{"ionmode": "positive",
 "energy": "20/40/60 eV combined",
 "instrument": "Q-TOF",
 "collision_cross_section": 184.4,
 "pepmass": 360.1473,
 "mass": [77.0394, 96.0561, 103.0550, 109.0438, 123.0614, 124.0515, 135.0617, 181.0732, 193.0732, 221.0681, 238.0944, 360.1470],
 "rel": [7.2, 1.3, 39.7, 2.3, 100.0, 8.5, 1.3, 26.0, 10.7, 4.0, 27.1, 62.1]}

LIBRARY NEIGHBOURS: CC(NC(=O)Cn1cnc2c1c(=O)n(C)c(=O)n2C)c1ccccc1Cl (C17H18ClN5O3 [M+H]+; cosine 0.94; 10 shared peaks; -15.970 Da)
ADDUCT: [M+H]+
NEUTRAL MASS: 359.1394
FORMULA: C17H18FN5O3
PRECURSOR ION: C17H19FN5O3+
SMILES: c12c(=O)n(C)c(=O)n(C)c1ncn2CC(=O)NC(C)c1ccc(F)cc1
